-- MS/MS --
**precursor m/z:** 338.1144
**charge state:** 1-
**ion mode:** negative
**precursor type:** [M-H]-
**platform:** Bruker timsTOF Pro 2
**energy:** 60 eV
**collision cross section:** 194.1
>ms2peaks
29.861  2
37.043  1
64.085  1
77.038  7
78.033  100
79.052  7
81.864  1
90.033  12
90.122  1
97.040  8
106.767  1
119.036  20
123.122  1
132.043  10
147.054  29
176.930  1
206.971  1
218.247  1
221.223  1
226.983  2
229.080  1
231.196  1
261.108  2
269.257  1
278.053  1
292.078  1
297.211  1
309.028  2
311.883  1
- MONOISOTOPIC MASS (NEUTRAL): 339.1219
- Candidate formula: C18H17N3O4
- Double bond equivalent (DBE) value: 12
- Substructures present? carboxylic acid, amide, lactam, benzene ring, pyridine
- Predicted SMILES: O=C(NC1CCN(Cc2ccccc2)C1=O)c1ccc(C(=O)O)nc1
- What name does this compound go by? 5-[(1-benzyl-2-oxopyrrolidin-3-yl)carbamoyl]pyridine-2-carboxylic acid
